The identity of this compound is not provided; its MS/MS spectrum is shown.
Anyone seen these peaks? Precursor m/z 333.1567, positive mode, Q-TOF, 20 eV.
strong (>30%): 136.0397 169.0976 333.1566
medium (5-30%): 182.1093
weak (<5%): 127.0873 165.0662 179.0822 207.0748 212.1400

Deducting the [M+H]+ adduct from the precursor gives 333.1567 - 1.0073 = 332.1494 Da.
47 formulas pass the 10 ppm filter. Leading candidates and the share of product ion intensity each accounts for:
C13H21FN4O5 -0.5 ppm, 99%
C14H25N2O5P -2.1 ppm, 99%
C16H20N4O4 +2.9 ppm, 99%
C10H21N8O3P +6.0 ppm, 99%
Candidate C16H20N4O4 preferred (+2.9 ppm, RDBE 9); candidates such as C13H21FN4O5 achieve the same coverage only with more heteroatom kinds.
How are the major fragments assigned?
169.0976 C8H13N2O2+, loss of C8H8N2O2
136.0397 C7H6NO2+, loss of C9H15N3O2
127.0873 C6H11N2O+, loss of C10H10N2O3
The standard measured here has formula C16H20N4O4 and structure COc1ncccc1C(=O)N1CCOC(c2nnc(C(C)C)o2)C1.
